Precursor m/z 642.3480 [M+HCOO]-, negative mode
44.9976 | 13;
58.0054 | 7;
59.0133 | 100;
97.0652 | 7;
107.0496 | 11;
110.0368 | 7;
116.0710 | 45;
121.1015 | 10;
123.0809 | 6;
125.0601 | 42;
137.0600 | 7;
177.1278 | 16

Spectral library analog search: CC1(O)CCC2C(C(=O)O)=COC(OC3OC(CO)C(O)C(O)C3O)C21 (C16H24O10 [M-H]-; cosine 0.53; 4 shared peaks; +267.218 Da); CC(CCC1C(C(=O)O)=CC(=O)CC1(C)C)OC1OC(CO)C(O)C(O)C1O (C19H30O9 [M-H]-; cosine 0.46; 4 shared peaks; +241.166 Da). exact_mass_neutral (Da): 597.3513. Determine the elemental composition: C31H51NO10. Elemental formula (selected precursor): C32H52NO12-. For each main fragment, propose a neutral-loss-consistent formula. 125.0601 C7H9O2-, 116.0710 C5H10NO2-, 59.0133 C2H3O2-. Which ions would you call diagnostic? 59.0133 = acetate or sugar cross-ring ion. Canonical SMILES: CCC1OC(=O)CC(O)C(C)C(OC2OC(C)C(O)C(N(C)C)C2O)C(CC=O)CC(C)C(=O)C=CC(C)=CC1CO. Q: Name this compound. Mycaminosyltylonolide. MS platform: Orbitrap ID-X. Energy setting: NCE 60.
